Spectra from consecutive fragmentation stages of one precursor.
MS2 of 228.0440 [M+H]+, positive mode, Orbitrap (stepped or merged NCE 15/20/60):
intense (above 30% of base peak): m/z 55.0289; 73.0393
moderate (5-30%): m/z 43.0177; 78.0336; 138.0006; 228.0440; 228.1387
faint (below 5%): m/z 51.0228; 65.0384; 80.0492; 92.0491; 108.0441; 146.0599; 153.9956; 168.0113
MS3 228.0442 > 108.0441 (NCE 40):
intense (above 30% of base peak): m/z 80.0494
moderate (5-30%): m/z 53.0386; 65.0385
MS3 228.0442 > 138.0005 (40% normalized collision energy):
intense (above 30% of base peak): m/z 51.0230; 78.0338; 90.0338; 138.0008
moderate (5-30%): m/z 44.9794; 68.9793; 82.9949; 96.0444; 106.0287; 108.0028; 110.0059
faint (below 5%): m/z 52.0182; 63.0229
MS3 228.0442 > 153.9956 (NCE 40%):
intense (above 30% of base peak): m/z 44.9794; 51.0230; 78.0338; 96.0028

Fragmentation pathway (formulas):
C8H10N3O3S+ -(C2H4N2O2S)-> C6H6NO+
C8H10N3O3S+ -(C2H6N2O2)-> C6H4NOS+
C8H10N3O3S+ -(C2H6N2O)-> C6H4NO2S+
{"formula": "C8H9N3O3S", "class": "Nitrobenzenes", "smiles": "NNC(=O)CSc1ccccc1[N+](=O)[O-]"}
